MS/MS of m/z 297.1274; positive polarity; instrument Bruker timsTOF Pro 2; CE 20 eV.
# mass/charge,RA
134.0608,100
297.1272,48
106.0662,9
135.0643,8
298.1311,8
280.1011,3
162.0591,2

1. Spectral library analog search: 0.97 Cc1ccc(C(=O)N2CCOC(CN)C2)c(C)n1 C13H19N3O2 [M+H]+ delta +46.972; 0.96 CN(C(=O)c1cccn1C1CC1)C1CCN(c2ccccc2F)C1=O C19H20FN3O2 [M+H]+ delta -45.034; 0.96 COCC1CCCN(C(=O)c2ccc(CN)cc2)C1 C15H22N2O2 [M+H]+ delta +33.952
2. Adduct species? [M+H]+
3. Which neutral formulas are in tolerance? C14H20N2O3S (+2.2 ppm), C12H22FO5P (+4.2 ppm), C11H24N2O3S2 (-9.2 ppm); 32 CHNOPSFCl formulas within 10 ppm
4. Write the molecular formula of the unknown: C14H20N2O3S
5. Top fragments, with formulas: 280.1011 C14H18NO3S+; 134.0608 C8H8NO+; 106.0662 C7H8N+
6. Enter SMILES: CC1CCS(=O)(=O)CCN1Cc1ccc(C(N)=O)cc1
